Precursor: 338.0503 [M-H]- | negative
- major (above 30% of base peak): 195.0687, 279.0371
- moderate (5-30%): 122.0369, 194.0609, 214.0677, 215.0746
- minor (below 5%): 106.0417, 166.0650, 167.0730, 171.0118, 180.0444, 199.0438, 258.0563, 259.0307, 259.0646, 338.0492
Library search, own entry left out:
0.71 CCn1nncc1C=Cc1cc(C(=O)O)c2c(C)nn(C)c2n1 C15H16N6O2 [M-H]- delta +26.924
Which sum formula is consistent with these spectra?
C15H14FNO5S
Any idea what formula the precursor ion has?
C15H13FNO5S-
Which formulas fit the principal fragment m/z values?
279.0371 C13H10FNO3S-, 259.0307 C13H9NO3S-, 122.0369 C7H6O2-
Elucidated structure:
C(=O)(O)c1ccc(NS(=O)(=O)c2ccc(OC)c(C)c2)c(F)c1
MS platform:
Bruker timsTOF Pro 2
Collision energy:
40 eV
CCS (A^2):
189.0
